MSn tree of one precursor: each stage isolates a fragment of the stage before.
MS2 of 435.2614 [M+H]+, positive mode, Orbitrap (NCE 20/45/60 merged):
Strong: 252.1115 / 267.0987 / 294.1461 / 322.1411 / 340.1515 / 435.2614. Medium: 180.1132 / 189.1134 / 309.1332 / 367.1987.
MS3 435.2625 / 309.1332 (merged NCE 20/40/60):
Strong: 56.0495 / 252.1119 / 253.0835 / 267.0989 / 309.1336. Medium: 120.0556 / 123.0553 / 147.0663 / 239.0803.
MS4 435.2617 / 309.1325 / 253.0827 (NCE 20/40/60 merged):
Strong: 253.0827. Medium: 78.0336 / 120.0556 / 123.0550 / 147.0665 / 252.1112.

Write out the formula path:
C23H31N8O+, minus C8H16N gives C15H15N7O+
- Suggest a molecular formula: C23H30N8O
- Top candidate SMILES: CN(C)C(=O)c1cc2cnc(Nc3ccc(N4CCNCC4)cn3)nc2n1C1CCCC1
- Name: Ribociclib
